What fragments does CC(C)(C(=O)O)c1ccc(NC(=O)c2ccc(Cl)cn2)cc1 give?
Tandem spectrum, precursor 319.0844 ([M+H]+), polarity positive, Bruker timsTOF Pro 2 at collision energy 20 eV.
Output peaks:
Mass, relative abundance [%]
301.074, 100
134.097, 92
319.085, 81
273.079, 55
139.990, 34
111.995, 10
233.048, 6
